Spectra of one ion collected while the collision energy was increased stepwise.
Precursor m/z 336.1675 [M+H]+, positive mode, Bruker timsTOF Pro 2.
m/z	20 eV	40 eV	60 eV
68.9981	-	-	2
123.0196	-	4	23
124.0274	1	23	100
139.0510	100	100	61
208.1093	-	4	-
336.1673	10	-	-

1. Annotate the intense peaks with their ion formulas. 139.0510 C6H7N2O2+, 123.0196 C5H3N2O2+
2. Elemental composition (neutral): C15H21N5O4
3. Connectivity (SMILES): CCn1cc(OC2COCC2NC(=O)c2cnn(C)c2OC)cn1
4. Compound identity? N-[(3S,4S)-4-[(1-ethyl-1H-pyrazol-4-yl)oxy]oxolan-3-yl]-5-methoxy-1-methyl-1H-pyrazole-4-carboxamide
